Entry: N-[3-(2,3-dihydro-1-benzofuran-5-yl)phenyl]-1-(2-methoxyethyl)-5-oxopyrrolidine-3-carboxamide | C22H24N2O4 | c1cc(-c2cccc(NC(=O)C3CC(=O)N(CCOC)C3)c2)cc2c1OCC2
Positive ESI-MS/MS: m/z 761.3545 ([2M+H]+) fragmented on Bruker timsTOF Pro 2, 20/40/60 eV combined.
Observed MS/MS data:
> 30 %: m/z 349.1550 [C21H21N2O3+] 381.1811 [C22H25N2O4+]
5–30 %: m/z 88.0762 [C4H10NO+] 294.1146 [C18H16NO3+]
Collision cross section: 270.9
